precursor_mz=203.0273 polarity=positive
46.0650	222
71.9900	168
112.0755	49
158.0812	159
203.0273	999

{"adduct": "[M+H-H2O]+", "neutral_mass": "220.0306", "formula": "C10H8N2O2S", "smiles": "c1cccc(-c2nsc(C(=O)O)c2N)c1", "instrument": "Orbitrap ID-X", "collision_energy": "NCE 20"}
